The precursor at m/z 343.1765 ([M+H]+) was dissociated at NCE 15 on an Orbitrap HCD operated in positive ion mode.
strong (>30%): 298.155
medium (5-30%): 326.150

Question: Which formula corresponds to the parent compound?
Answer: C18H22N4O3
Question: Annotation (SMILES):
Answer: C(N)(=O)C1(NC(=O)c2ccn(-c3ccc(OC)cc3)n2)CCCCC1
